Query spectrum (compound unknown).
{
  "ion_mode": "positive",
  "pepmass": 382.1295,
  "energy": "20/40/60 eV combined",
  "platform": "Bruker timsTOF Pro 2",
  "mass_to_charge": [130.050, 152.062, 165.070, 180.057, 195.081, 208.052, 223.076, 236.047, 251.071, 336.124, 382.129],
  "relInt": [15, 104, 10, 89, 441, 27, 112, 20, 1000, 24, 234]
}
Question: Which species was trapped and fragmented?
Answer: [M+H]+
Question: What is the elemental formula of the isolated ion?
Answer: C21H20NO6+
Question: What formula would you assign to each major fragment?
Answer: 251.071 C16H11O3+; 223.076 C15H11O2+; 195.081 C14H11O+
Question: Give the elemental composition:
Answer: C21H19NO6
Question: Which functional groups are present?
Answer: carboxylic acid; amide; methoxy; benzene ring; morpholine; furan
Question: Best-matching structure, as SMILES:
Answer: COc1ccc2c(-c3ccccc3)c(C(=O)N3CCOC(C(=O)O)C3)oc2c1
Question: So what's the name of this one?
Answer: 4-(6-methoxy-3-phenyl-1-benzofuran-2-carbonyl)morpholine-2-carboxylic acid
